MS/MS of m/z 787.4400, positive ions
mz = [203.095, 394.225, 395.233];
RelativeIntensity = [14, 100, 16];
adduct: [2M+H]+
formula: C22H27N5O2
fragments: 394.225 C22H28N5O2+; 203.095 C10H11N4O+
smiles: CCn1cc(C(=O)N2CCC(c3ccccc3)C(CO)C2)c(-c2cnn(C)c2)n1
instrument: Bruker timsTOF Pro 2
collision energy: 40 eV
ccs: 280.4
